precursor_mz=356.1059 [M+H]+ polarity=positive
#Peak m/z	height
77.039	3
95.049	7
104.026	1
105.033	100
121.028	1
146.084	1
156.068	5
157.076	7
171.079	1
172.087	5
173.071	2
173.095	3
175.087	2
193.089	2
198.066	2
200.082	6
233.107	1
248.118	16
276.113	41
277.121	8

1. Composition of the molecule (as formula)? C18H17N3O3S
2. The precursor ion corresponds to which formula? C18H18N3O3S+
3. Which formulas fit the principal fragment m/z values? 277.121 C17H15N3O+; 276.113 C17H14N3O+; 248.118 C16H14N3+; 200.082 C11H10N3O+; 172.087 C10H10N3+; 157.076 C10H9N2+; 105.033 C7H5O+
4. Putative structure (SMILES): Cn1ccnc1-c1cccc(NC(=O)c2ccc(S(C)(=O)=O)cc2)c1
5. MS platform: Orbitrap ID-X
6. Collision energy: NCE 60
